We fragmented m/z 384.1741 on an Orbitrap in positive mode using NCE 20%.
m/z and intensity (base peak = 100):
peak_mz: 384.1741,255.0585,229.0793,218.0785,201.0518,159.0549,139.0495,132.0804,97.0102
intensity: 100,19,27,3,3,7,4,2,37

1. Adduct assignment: [M+H]+
2. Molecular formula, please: C21H25N3O2S
3. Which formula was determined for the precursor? C21H26N3O2S+
4. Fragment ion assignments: 255.0585 C14H11N2OS+; 229.0793 C13H13N2S+; 159.0549 C9H7N2O+; 97.0102 C5H5S+
5. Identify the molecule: 2-methyl-N-[1-(oxan-2-yl)ethyl]-1-[(thiophen-3-yl)methyl]-1H-1,3-benzodiazole-5-carboxamide
6. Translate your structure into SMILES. Cc1nc2cc(C(=O)NC(C)C3CCCCO3)ccc2n1Cc1ccsc1
